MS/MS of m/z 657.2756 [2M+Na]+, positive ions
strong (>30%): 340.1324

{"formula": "C18H20FNO3", "instrument": "Bruker timsTOF Pro 2", "collision_energy": "40 eV", "ccs": "249.3"}
